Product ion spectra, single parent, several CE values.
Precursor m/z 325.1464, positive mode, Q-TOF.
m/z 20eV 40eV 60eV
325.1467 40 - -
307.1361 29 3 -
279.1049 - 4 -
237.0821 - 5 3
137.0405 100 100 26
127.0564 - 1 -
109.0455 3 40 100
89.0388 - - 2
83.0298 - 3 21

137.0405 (C8H6FO+) rules the low-energy spectrum, and 109.0455 (C7H6F+) rules the high-energy one.
Name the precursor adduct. [M+H]+. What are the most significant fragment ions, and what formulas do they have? 307.1361 C18H16FN4+, 137.0405 C8H6FO+, 109.0455 C7H6F+. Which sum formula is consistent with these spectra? C18H17FN4O. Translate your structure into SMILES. CCc1n[nH]c(-c2ccccc2NC(=O)c2ccc(C)c(F)c2)n1.
